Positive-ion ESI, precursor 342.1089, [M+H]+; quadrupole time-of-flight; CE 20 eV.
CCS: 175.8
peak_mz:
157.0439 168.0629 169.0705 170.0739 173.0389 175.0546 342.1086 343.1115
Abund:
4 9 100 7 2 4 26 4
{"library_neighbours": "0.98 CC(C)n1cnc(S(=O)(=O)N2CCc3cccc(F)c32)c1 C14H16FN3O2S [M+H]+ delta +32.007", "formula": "C15H17F2N3O2S", "fragments": "168.0629 C9H8F2N+", "groups": "aniline nitrogen, sulfonamide, benzene ring, imidazole, aryl fluoride", "name": "6,8-difluoro-1-{[1-(propan-2-yl)-1H-imidazol-4-yl]sulfonyl}-1,2,3,4-tetrahydroquinoline", "smiles": "CC(C)n1cnc(S(=O)(=O)N2CCCc3cc(F)cc(F)c32)c1"}
